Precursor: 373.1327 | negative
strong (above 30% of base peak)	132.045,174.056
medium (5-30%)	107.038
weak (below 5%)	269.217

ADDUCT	[M+Cl]-
CANDIDATE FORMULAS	C20H22N2O3 (+0.8 ppm), C14H23N6O2P (+3.8 ppm), C19H27ClO3 (-4.7 ppm); 45 CHNOPSFCl formulas within 10 ppm
FORMULA	C20H22N2O3
FRAGMENTS	174.056 C10H8NO2-; 132.045 C8H6NO-
SMILES	CCC1CN(C(=O)Cc2ccccc2NC(C)=O)c2ccccc2O1
NAME	N-{2-[2-(2-ethyl-3,4-dihydro-2H-1,4-benzoxazin-4-yl)-2-oxoethyl]phenyl}acetamide
INSTRUMENT	Bruker timsTOF Pro 2
COLLISION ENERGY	20/40/60 eV combined
CCS	188.1
